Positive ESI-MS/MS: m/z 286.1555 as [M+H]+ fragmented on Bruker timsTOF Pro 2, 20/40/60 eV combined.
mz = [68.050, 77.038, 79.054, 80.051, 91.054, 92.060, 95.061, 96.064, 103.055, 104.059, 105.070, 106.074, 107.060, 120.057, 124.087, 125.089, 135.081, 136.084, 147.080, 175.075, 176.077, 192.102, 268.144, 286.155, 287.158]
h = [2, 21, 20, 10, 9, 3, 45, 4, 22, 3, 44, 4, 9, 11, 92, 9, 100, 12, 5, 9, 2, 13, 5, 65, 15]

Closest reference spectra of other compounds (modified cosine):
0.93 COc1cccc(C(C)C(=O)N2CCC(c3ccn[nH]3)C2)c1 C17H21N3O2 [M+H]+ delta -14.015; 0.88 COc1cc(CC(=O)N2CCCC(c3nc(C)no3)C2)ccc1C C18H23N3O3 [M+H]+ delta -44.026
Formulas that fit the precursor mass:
C7H21FN7O2P (+1.4 ppm), C16H19N3O2 (+1.7 ppm), C11H25FNO4P (-8.1 ppm), C9H24FN5S2 (+8.8 ppm), C10H24ClN3O4 (+9.4 ppm); 20 CHNOPSFCl formulas within 10 ppm
Top-ranked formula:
C16H19N3O2
What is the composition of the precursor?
C16H20N3O2+
Give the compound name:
2-(3-methoxyphenyl)-1-{1H,4H,5H,6H,7H-pyrazolo[4,3-c]pyridin-5-yl}propan-1-one
Propose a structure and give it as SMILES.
COc1cccc(C(C)C(=O)N2CCc3[nH]ncc3C2)c1
